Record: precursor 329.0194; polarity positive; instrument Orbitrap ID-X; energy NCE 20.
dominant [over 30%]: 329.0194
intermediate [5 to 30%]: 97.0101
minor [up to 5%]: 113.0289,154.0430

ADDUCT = [M+H]+
FORMULA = C11H12N4O2S3
RDBE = 8
NAME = 2,6-DIMETHYL-N-[(THIOPHEN-2-YL)METHYL]IMIDAZO[2,1-B][1,3,4]THIADIAZOLE-5-SULFONAMIDE
SMILES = Cc1nn2c(S(=O)(=O)NCc3cccs3)c(C)nc2s1
